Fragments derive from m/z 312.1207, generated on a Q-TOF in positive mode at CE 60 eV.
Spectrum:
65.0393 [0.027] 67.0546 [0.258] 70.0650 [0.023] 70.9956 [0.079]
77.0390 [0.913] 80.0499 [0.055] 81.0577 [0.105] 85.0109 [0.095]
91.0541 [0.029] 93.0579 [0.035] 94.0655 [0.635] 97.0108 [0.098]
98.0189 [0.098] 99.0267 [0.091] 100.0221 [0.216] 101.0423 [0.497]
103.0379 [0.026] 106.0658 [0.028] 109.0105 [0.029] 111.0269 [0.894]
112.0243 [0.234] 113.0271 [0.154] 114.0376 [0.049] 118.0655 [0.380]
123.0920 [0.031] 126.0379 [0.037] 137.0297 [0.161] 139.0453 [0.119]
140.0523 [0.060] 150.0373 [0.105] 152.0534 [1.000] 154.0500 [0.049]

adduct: [M+H]+
formula: C14H21N3OS2
smiles: C1CC(c2csc(C)n2)N(C(=O)NCC2CCSC2)C1
